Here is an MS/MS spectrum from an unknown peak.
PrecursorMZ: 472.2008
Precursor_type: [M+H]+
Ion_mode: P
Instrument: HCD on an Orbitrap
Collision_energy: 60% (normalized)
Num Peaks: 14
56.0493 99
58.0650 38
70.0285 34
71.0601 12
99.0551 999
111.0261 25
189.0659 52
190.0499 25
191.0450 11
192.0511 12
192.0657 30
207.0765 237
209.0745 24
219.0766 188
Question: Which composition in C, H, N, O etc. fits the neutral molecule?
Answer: C23H29N5O4S
Question: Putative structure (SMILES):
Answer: CCN(Cc1nc2cc(OC)c(OC)cc2c(=O)[nH]1)C(=O)NCCN1CCc2sccc2C1
